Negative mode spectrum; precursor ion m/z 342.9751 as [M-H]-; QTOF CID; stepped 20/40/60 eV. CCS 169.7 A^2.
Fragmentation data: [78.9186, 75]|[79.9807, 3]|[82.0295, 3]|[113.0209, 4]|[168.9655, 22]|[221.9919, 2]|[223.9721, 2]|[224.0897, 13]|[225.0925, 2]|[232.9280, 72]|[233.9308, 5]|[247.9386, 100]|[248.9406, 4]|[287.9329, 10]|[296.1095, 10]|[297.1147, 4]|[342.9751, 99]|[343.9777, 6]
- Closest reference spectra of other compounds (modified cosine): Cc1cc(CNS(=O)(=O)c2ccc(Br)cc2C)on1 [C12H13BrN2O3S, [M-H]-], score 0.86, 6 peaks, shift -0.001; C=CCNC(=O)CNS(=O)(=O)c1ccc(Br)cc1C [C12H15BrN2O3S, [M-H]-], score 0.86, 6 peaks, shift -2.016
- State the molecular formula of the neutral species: C12H13BrN2O3S
- Structure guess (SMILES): C#CCNC(=O)CNS(=O)(=O)c1ccc(Br)cc1C
- Annotated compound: 2-(4-bromo-2-methylbenzenesulfonamido)-N-(prop-2-yn-1-yl)acetamide
